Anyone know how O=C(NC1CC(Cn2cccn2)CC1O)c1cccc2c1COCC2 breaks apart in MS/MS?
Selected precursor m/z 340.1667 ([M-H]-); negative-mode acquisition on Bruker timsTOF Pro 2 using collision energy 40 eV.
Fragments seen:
67.031 989 C3H3N2-
83.051 130 C5H7O-
133.066 219 C9H9O-
176.072 1000 C10H10NO2-
217.076 41
270.113 248
322.154 150 C19H20N3O2-
338.149 144
